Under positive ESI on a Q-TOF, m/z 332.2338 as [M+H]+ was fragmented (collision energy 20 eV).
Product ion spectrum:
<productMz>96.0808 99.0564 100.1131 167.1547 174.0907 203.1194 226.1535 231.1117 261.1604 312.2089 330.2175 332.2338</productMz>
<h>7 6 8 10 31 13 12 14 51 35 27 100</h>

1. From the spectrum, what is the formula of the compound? C19H29N3O2
2. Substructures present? amide; methoxy; tertiary amine; benzene ring; pyrrolidine
3. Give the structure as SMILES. COc1ccc(C)cc1NC(=O)CN1CCCC1CN1CCCC1
